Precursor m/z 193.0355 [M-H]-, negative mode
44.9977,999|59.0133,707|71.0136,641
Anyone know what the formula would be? C6H10O7. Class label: Carbohydrates and carbohydrate conjugates. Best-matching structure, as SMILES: O=CC(O)C(O)C(O)C(O)C(=O)O. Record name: (2S,3S,4S,5S)-2,3,4,5-tetrahydroxy-6-oxohexanoic acid. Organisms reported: Homo sapiens. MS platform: Orbitrap ID-X. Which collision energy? NCE 60%.
